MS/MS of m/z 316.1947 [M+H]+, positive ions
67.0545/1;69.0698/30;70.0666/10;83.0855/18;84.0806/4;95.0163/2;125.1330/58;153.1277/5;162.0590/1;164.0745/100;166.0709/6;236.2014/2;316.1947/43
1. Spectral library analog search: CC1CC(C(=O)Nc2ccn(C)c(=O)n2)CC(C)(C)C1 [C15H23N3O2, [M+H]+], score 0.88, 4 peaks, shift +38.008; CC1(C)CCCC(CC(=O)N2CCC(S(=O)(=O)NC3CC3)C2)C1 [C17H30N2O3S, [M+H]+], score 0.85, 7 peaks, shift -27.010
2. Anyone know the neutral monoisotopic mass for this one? 315.1868
3. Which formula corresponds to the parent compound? C16H29NO3S
4. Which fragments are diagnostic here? 70.0666 = pyrrolinium (proline/pyrrolidine immonium)
5. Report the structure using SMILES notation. CC1CC(C(=O)N2CCCC2CS(C)(=O)=O)CC(C)(C)C1
6. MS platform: Bruker timsTOF Pro 2
7. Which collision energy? stepped 20/40/60 eV
8. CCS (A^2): 176.6
